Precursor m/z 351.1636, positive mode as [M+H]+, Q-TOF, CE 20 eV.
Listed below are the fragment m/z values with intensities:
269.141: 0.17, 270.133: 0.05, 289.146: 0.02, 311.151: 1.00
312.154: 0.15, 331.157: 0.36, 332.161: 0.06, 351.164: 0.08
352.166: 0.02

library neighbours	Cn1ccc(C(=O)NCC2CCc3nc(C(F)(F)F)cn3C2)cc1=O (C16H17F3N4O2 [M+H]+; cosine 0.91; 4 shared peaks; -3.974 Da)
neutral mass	350.1554
candidate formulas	C17H20F2N4O2 (+2.5 ppm), C11H23ClN8O3 (-5.3 ppm), C16H24F2O6 (+6.4 ppm); 57 CHNOPSFCl formulas within 10 ppm
formula	C17H20F2N4O2
fragments	331.157 C17H20FN4O2+, 311.151 C17H19N4O2+
smiles	C(C)(=O)Nc1cccc(NC(=O)c2nn(CC(C)C)cc2C(F)F)c1
name	4-(difluoromethyl)-N-(3-acetamidophenyl)-1-(2-methylpropyl)-1H-pyrazole-3-carboxamide
